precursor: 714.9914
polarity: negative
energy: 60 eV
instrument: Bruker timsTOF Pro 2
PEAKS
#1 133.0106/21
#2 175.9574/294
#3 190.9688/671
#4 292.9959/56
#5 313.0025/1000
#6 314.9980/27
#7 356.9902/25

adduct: [2M-H]-
formula: C11H10ClF3N2O4S
fragments: 190.9688 C5H4ClN2O2S-
groups: carboxylic acid, sulfonamide, pyridine, pyrrolidine, trifluoromethyl, aryl chloride
smiles: O=C(O)C1CN(S(=O)(=O)c2cncc(Cl)c2)CC1C(F)(F)F
name: (3S,4S)-1-[(5-chloropyridin-3-yl)sulfonyl]-4-(trifluoromethyl)pyrrolidine-3-carboxylic acid
